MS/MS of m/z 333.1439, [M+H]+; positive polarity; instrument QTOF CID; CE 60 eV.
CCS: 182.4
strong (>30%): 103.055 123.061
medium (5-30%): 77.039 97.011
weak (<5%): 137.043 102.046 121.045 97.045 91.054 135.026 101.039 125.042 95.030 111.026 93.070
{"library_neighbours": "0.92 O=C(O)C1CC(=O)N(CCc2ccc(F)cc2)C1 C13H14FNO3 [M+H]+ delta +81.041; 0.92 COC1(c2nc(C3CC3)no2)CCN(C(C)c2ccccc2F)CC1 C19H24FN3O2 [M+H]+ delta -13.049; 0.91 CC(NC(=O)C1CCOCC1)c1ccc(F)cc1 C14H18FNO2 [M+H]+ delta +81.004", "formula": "C18H21FN2OS", "precursor_ion": "C18H22FN2OS+", "fragments": "123.061 C8H8F+, 103.055 C8H7+, 77.039 C6H5+", "diagnostic_ions": "77.039 = phenyl", "smiles": "N1(CC(=O)NC(C)c2ccc(F)cc2)CCc2sccc2C1C", "name": "N-[1-(4-fluorophenyl)ethyl]-2-{4-methyl-4H,5H,6H,7H-thieno[3,2-c]pyridin-5-yl}acetamide"}
